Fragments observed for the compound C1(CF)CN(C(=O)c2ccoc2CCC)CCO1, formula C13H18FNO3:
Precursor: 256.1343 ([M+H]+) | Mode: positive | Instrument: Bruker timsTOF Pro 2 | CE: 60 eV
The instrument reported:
Intense (above 30% of base peak) at m/z 77.039 79.055 80.026 81.034 81.071 91.055 108.021 109.029.
Moderate (5-30%) at m/z 94.042 95.049 109.065 137.060.
